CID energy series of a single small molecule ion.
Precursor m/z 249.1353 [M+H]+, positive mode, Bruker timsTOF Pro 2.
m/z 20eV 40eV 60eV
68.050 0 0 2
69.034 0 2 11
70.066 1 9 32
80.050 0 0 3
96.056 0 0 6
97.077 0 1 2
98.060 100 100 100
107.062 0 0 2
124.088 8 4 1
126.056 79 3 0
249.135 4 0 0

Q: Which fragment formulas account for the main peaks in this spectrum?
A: 126.056 C6H8NO2+; 98.060 C5H8NO+; 70.066 C4H8N+; 69.034 C4H5O+
Q: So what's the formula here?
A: C12H16N4O2
Q: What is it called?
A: 1-(2-oxo-2-{2H,4H,5H,6H,7H-pyrazolo[4,3-b]pyridin-4-yl}ethyl)pyrrolidin-2-one
Q: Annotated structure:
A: O=C1CCCN1CC(=O)N1CCCc2n[nH]cc21
